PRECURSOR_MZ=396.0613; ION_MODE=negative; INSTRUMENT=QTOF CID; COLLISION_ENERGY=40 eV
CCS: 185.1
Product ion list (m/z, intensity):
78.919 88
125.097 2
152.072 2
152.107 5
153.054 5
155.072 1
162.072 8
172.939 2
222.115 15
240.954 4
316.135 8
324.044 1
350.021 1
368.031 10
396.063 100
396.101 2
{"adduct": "[M-H]-", "neutral_mass": "397.0689", "precursor_ion": "C18H20BrFNO3-", "neutral_losses": "C2H4 (ethylene) to 368.031", "formula": "C18H21BrFNO3", "smiles": "C1CC(C(=O)O)CCC1C(=O)N1CCCC1c1cc(F)cc(Br)c1"}
